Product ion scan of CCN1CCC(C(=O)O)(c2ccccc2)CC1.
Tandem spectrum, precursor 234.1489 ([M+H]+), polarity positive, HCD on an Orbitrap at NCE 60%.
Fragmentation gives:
42.0337;158 C2H4N+, 44.0493;154 C2H6N+, 55.0540;155 C4H7+, 56.0492;455 C3H6N+, 58.0648;1000 C3H8N+, 70.0648;297 C4H8N+, 84.0804;967 C5H10N+, 91.0539;702 C7H7+, 103.0539;526 C8H7+, 105.0695;158 C8H9+, 110.0961;72 C7H12N+, 112.1117;123 C7H14N+, 115.0539;175 C9H7+, 116.0618;98 C9H8+, 117.0696;246 C9H9+, 129.0696;144 C10H9+, 131.0853;372 C10H11+, 174.1277;435 C12H16N+, 188.1433;218 C13H18N+, 234.1491;71 C14H20NO2+
